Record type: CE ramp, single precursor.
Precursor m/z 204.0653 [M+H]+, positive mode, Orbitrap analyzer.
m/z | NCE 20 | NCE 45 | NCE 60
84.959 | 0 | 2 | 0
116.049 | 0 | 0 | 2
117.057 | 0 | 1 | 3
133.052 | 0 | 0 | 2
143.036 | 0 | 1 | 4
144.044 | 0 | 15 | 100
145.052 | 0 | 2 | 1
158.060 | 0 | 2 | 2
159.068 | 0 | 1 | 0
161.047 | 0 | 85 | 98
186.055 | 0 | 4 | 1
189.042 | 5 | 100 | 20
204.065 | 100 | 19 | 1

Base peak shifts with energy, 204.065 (C11H10NO3+) first, then 144.044 (C9H6NO+) at the top of the ramp.
FRAGMENTS: 189.042 C10H7NO3+; 161.047 C9H7NO2+; 144.044 C9H6NO+
FORMULA: C11H9NO3
SMILES: c1(OC)ccc(C(=O)O)c2cnccc12
